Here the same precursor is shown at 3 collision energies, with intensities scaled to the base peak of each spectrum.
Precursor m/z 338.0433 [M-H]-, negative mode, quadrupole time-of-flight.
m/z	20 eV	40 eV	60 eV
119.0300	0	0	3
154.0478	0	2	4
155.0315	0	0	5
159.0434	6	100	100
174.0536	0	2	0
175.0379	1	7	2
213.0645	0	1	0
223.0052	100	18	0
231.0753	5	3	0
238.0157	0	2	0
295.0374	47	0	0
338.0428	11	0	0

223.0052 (C8H6F3O2S-) dominates at low energy and 159.0434 (C8H6F3-) at high energy.
{"fragments": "295.0374 C10H10F3N2O3S-, 223.0052 C8H6F3O2S-, 159.0434 C8H6F3-", "formula": "C11H12F3N3O4S", "smiles": "Cc1cc(C(F)(F)F)ccc1S(=O)(=O)NC(C(N)=O)C(N)=O"}
